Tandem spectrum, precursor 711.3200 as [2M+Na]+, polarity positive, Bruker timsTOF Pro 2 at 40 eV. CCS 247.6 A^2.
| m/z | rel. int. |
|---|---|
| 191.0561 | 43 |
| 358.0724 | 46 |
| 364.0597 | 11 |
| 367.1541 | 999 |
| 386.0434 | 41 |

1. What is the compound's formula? C18H21FN4O2
2. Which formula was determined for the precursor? C36H42F2N8NaO4+
3. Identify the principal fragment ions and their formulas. 367.1541 C18H21FN4NaO2+, 191.0561 C8H7N4O2+
4. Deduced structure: n1(CC2CCCO2)cc(NC(=O)NC2CC2c2cccc(F)c2)cn1
5. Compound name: 3-[2-(3-fluorophenyl)cyclopropyl]-1-{1-[(oxolan-2-yl)methyl]-1H-pyrazol-4-yl}urea
